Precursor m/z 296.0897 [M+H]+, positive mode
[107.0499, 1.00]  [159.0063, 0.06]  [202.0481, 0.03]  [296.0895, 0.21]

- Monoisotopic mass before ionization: 295.0820
- Molecular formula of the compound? C15H12F3NO2
- Notes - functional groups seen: amide, phenol, benzene ring, aryl fluoride
- Annotated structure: CN(Cc1cccc(O)c1)C(=O)c1ccc(F)c(F)c1F
- Instrument: Bruker timsTOF Pro 2
- Collision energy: 20 eV
- CCS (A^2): 162.1
